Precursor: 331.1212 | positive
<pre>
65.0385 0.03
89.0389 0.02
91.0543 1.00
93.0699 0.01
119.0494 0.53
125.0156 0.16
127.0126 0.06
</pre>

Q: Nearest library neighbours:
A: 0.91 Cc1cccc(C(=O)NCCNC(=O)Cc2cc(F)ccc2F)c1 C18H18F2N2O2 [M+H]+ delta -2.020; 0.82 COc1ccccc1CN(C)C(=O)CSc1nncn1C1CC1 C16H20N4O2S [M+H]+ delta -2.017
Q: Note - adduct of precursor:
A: [M+H]+
Q: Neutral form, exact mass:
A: 330.1135
Q: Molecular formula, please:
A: C18H19ClN2O2
Q: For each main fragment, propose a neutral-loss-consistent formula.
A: 125.0156 C7H6Cl+, 119.0494 C8H7O+, 91.0543 C7H7+
Q: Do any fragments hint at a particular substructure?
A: 125.0156 = chlorobenzyl, 91.0543 = benzyl/tropylium
Q: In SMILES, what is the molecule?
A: c1ccc(Cl)c(CNC(=O)CCNC(=O)c2cccc(C)c2)c1
Q: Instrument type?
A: Bruker timsTOF Pro 2
Q: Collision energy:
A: 60 eV
Q: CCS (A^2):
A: 183.6
